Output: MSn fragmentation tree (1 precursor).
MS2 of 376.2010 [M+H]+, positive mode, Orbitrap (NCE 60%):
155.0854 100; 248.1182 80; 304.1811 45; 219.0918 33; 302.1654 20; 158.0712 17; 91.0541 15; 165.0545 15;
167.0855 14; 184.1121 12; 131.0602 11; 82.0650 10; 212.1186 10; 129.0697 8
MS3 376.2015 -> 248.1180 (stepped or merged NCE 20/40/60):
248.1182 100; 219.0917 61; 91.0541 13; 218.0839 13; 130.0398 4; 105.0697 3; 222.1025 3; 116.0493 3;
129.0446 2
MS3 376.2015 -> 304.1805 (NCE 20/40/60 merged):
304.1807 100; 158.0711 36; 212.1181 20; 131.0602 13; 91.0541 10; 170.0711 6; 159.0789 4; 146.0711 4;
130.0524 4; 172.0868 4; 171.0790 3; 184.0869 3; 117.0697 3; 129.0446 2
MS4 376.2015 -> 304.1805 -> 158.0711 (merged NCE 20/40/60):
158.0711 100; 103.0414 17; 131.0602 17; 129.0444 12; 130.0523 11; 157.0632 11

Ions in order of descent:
C23H26N3O2+ -(C7H12O2)-> C16H14N3+
C23H26N3O2+ -(C3H4O2)-> C20H22N3+ -(C11H14)-> C9H8N3+
1. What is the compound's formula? C23H25N3O2
2. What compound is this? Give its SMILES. CCOC(=O)c1nc(N2CCC(Cc3ccccc3)CC2)c2ccccc2n1
